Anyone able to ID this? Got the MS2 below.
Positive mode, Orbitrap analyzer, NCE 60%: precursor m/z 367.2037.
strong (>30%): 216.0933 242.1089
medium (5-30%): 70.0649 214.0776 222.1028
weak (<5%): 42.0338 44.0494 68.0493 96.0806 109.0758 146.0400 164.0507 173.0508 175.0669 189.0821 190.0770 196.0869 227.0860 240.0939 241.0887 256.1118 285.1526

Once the [M+H]+ adduct is accounted for, M = 367.2037 - 1.0073 = 366.1964 Da.
25 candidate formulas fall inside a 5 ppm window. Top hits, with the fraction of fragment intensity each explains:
C13H31N6O2PS -0.7 ppm, 68%
C20H23FN6 -1.1 ppm, 97%
C14H31ClN6OS -1.2 ppm, 90%
C11H26N8O6 -3.0 ppm, 90%
Since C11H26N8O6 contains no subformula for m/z 222.1028, and C20H23FN6 yields C14H12N3+, the latter is preferred.
In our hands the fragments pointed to C20H23FN6: -1.1 ppm, RDBE 12.
Explaining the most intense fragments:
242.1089 C14H13FN3+, loss of C6H11N3
222.1028 C14H12N3+, loss of C6H12FN3
216.0933 C12H11FN3+, loss of C8H13N3
214.0776 C12H9FN3+, loss of C8H15N3
96.0806 C6H10N+, loss of C14H14FN5
70.0649 C4H8N+, loss of C16H16FN5
68.0493 C4H6N+, loss of C16H18FN5
Substructures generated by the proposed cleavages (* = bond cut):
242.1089 *CCN(CC*)c1ncnc(-c2ccccc2)c1F
So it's Cc1cnn(CCN2CCN(c3ncnc(-c4ccccc4)c3F)CC2)c1, which fits C20H23FN6.
